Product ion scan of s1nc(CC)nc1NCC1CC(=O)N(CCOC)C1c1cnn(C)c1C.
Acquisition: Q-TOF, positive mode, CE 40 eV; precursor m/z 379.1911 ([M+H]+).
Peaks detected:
dominant: 135.0923 [C8H11N2+] / 154.0870 [C8H12NO2+]. intermediate: 109.0768 [C6H9N2+] / 124.0763 [C7H10NO+] / 142.0439 [C5H8N3S+] / 142.0872 [C7H12NO2+] / 147.0922 [C9H11N2+] / 163.0870 [C9H11N2O+] / 175.0875 [C10H11N2O+] / 206.1291 [C11H16N3O+] / 218.1294 [C12H16N3O+] / 238.1555 [C12H20N3O2+].
Ion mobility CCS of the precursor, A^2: 188.1
